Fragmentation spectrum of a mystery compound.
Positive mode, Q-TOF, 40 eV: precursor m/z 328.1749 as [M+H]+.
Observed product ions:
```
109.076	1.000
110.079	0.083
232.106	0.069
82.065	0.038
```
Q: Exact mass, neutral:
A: 327.1671
Q: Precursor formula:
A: C15H21F3N5+
Q: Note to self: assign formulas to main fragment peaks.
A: 232.106 C10H13F3N3+; 109.076 C6H9N2+; 82.065 C5H8N+
Q: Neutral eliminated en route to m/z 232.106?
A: C5H8N2
Q: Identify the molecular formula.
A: C15H20F3N5
Q: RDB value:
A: 7
Q: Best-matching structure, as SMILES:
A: Cn1cc(CCN2CCCC(c3cc(C(F)(F)F)[nH]n3)C2)cn1
